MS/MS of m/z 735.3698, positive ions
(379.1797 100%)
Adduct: [2M+Na]+
Formula: C21H25FN2O2
Fragments: 379.1797 C21H25FN2NaO2+
Instrument: Bruker timsTOF Pro 2
Collision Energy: stepped 20/40/60 eV
Ccs: 266.9
